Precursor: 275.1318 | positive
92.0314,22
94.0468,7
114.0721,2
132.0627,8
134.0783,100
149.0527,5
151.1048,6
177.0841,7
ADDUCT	[M+H]+
FORMULA	C11H16F2N4O2
RDBE	5
GROUPS	tertiary amine; urea; pyrrolidine
SMILES	Cc1nocc1NC(=O)NC1CCN(CC(F)F)C1
INSTRUMENT	Bruker timsTOF Pro 2
COLLISION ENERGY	40 eV
CCS	161.5
